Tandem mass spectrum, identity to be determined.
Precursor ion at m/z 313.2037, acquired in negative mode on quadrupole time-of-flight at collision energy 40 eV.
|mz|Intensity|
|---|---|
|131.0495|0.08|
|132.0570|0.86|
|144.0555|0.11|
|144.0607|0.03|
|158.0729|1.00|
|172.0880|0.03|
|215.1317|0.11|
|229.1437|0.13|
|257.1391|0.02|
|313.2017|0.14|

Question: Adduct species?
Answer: [M-H]-
Question: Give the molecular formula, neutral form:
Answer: C18H26N4O
Question: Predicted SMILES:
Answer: c12ccccc1nc(N1CCCN(CC(O)CCC=C)CC1)[nH]2
